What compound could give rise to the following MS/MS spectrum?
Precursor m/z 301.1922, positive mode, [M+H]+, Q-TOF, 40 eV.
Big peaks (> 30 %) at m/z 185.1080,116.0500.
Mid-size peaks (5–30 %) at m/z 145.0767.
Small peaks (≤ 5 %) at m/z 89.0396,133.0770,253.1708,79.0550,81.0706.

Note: [M+H]+ assumed; M = 301.1922 - 1.0073 = 300.1849 Da.
Within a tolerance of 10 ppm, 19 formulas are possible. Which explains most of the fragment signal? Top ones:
C9H26FN6O2P +3.4 ppm, 57%
C18H24N2O2 +3.8 ppm, 98%
C8H22F2N8O2 +5.1 ppm, 50%
C11H21FN8O +9.0 ppm, 52%
We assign C18H24N2O2, which fits the MS/MS peaks best (+3.8 ppm; RDBE = 8).
Fragment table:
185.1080 C12H13N2+, loss of C6H12O2
145.0767 C9H9N2+, loss of C9H16O2
133.0770 C8H9N2+, loss of C10H16O2
116.0500 C8H6N+, loss of C10H19NO2
89.0396 C7H5+, loss of C11H20N2O2
Rough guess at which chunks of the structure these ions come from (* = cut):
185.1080 *C1CCCN1Cc1ccccc1C#N
145.0767 *CN(*)Cc1ccccc1C#N
133.0770 *N(*)Cc1ccccc1C#N
116.0500 *Cc1ccccc1C#N
The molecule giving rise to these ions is CC1(O)CCOCC1C1CCCN1Cc1ccccc1C#N (C18H24N2O2).
